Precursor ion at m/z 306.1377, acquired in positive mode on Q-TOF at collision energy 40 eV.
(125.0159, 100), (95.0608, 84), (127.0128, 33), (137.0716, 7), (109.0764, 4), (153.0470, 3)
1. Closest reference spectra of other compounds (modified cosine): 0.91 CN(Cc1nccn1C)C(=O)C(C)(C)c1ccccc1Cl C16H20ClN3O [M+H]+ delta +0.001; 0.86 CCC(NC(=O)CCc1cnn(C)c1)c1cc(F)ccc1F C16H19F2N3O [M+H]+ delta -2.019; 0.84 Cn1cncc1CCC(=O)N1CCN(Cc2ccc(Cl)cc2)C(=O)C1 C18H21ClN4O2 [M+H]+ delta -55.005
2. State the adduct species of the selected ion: [M+H]+
3. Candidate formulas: C13H21ClFN3O2 (-0.7 ppm), C16H20ClN3O (+3.1 ppm), C11H20ClF4N3 (+7.3 ppm); 29 CHNOPSFCl formulas within 10 ppm
4. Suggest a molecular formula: C16H20ClN3O
5. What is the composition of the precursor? C16H21ClN3O+
6. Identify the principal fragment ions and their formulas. 153.0470 C9H10Cl+, 137.0716 C7H9N2O+, 125.0159 C7H6Cl+, 109.0764 C6H9N2+, 95.0608 C5H7N2+
7. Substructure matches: amide, benzene ring, pyrazole, aryl chloride
8. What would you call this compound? N-[1-(2-chlorophenyl)propan-2-yl]-3-(1-methyl-1H-pyrazol-4-yl)propanamide
9. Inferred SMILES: CC(Cc1ccccc1Cl)NC(=O)CCc1cnn(C)c1
